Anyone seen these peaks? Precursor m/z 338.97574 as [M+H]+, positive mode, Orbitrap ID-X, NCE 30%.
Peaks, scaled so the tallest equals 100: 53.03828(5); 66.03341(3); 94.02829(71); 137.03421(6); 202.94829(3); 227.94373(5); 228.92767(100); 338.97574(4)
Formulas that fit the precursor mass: C9H4F6O5S (+0.3 ppm), C14H8Cl2N2O2S (+0.3 ppm), C13H8ClN2O3PS (+0.8 ppm), C11H6Cl2F2N2O4 (+3.5 ppm), C18H4F2OS2 (+3.8 ppm); 53 CHNOPSFCl formulas within 5 ppm
What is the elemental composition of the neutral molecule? C14H8Cl2N2O2S
Assigned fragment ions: 228.92767 C9H3Cl2OS+, 227.94373 C9H4Cl2NS+, 202.94829 C8H5Cl2S+, 137.03421 C6H5N2O2+, 94.02829 C5H4NO+, 66.03341 C4H4N+
Annotated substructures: amide; benzene ring; furan; thiophene; aryl chloride
Suggested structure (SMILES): O=C(NN=Cc1ccoc1)c1sc2cccc(Cl)c2c1Cl
